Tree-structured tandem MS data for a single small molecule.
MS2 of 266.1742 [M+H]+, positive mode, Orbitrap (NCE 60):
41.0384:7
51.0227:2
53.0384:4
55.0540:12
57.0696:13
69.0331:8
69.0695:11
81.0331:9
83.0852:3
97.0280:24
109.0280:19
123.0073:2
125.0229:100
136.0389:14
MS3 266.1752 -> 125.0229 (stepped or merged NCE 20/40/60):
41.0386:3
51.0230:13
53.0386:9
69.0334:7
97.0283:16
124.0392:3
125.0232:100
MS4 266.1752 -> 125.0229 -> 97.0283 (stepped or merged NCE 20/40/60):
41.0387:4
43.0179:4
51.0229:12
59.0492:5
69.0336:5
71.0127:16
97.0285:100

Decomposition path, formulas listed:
C15H24NO3+ -(C9H19N)-> C6H5O3+ -(CO)-> C5H5O2+
FORMULA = C15H23NO3
SMILES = CC(C)(C)CC1CCCN1Cc1ccoc1C(=O)O
